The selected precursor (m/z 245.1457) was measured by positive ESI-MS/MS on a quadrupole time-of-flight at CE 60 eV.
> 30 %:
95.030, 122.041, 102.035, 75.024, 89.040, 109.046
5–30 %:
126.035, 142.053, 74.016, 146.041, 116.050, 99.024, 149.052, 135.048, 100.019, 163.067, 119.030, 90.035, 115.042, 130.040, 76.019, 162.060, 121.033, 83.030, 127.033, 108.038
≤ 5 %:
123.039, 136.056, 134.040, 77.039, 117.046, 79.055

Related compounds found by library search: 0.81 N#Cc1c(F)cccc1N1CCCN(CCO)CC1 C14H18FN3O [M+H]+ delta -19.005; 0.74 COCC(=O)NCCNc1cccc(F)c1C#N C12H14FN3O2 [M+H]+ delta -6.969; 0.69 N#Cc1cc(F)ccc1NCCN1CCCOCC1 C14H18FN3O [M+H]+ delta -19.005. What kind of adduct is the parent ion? [M+H-H2O]+. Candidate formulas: C13H24FO2P (-3.1 ppm), C15H19FN2O (+3.2 ppm), C10H19F5N2 (+8.2 ppm); 10 CHNOPSFCl formulas within 10 ppm. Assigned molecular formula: C15H19FN2O. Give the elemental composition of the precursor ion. C15H18FN2+. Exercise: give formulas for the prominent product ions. 122.041 C7H5FN+, 102.035 C7H4N+, 95.030 C6H4F+. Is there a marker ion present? 109.046 = fluorobenzyl. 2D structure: N#Cc1c(F)cccc1NCC(O)C1CCCCC1.
